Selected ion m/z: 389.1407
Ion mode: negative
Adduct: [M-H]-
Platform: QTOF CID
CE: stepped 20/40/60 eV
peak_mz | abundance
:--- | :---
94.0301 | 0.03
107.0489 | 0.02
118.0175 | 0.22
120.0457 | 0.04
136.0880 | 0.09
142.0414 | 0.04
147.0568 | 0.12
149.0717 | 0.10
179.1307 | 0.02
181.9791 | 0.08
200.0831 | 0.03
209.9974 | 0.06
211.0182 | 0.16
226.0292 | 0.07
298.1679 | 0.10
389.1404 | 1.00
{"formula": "C17H22N6O3S", "smiles": "CCc1noc2ncc(S(=O)(=O)N3CCN(CC)C(c4ncc[nH]4)C3)cc12", "name": "1-ethyl-4-({3-ethyl-[1,2]oxazolo[5,4-b]pyridin-5-yl}sulfonyl)-2-(1H-imidazol-2-yl)piperazine"}
